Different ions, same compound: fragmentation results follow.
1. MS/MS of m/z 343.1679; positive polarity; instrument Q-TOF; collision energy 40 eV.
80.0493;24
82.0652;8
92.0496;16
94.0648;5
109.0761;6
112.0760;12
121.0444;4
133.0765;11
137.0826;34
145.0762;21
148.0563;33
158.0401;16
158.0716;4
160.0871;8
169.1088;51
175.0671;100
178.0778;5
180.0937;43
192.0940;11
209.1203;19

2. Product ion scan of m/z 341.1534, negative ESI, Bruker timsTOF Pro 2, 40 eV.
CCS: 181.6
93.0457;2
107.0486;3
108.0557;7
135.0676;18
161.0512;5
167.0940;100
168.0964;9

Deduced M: 342.1606 from 343.1679 as [M+H]+, 342.1607 from 341.1534 as [M-H]-.
FORMULA: C17H19FN6O
FRAGMENTS: from the [M+H]+ precursor, 175.0671 C10H8FN2+; 169.1088 C7H13N4O+; 145.0762 C9H9N2+; 137.0826 C6H9N4+; 80.0493 C5H6N+
SMILES: COC1CN(Cc2c[nH]nc2-c2ccc(F)cc2)CC1c1c[nH]nn1
